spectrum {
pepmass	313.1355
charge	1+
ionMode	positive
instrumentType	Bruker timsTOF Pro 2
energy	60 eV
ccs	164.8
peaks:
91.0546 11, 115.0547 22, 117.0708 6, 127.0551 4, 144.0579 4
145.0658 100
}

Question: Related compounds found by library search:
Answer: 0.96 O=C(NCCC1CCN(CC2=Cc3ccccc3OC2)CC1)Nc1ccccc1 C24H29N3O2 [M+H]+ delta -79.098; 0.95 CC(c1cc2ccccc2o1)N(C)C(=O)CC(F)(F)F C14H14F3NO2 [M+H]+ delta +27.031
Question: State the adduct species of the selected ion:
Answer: [M+H]+
Question: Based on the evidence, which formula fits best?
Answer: C18H17FN2O2
Question: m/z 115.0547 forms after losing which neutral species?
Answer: C9H11FN2O2
Question: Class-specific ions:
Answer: 91.0546 = benzyl/tropylium
Question: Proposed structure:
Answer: CC12CC(NC(=O)N1Cc1ccccc1F)c1ccccc1O2
